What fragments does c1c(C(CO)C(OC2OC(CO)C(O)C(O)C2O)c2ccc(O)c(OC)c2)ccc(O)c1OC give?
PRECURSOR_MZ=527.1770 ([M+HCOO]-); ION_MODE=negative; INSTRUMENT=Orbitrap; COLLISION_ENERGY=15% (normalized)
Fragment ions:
# M/Z,Relative,assignment
59.014,68,C2H3O2-
71.014,52,C3H3O2-
89.024,255,C3H5O3-
101.024,62,C4H5O3-
113.024,68,C5H5O3-
119.035,161,C4H7O4-
131.035,36,C5H7O4-
143.035,81,C6H7O4-
161.045,150,C6H9O5-
179.056,999,C6H11O6-
271.097,180,C16H15O4-
301.107,67,C17H17O5-
